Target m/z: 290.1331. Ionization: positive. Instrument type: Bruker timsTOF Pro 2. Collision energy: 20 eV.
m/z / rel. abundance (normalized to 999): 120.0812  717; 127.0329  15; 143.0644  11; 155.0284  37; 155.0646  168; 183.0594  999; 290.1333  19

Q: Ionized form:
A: [M+H]+
Q: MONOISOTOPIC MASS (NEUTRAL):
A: 289.1249
Q: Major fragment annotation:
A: 183.0594 C8H11N2OS+; 155.0646 C7H11N2S+; 120.0812 C8H10N+
Q: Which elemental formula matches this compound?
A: C15H19N3OS
Q: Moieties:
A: amide; aniline nitrogen; benzene ring; thiazole
Q: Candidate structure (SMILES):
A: CCN(C(=O)CN(C)c1ccccc1)c1nc(C)cs1
Q: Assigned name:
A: N-ethyl-2-[methyl(phenyl)amino]-N-(4-methyl-1,3-thiazol-2-yl)acetamide
